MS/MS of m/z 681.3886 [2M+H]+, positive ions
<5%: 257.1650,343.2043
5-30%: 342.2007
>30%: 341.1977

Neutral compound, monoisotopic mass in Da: 340.1899. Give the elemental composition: C19H24N4O2. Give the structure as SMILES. Cc1nnc(CN2C3CCC2CC(N(C)C(=O)c2ccccc2)C3)o1. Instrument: Bruker timsTOF Pro 2. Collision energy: 20 eV. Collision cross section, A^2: 260.8.
